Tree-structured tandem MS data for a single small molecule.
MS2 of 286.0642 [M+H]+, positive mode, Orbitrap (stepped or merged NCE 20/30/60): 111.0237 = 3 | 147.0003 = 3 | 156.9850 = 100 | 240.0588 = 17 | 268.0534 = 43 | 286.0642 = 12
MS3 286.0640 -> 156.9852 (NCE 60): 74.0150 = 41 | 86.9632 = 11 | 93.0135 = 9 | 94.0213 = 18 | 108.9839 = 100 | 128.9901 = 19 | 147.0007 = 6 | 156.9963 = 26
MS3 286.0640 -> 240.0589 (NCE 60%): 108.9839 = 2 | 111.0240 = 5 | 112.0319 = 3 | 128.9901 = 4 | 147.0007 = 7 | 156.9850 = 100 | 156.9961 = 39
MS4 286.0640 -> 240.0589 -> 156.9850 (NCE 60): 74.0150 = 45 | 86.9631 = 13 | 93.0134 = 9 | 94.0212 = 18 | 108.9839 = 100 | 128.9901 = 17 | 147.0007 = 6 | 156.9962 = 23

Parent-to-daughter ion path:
C13H14ClFNO3+ -(C6H11NO2)-> C7H3ClFO+
C13H14ClFNO3+ -(CH2O2)-> C12H12ClFNO+ -(C5H9N)-> C7H3ClFO+
FORMULA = C13H13ClFNO3
SMILES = O=C(O)C1CCCN(C(=O)c2cc(Cl)ccc2F)C1
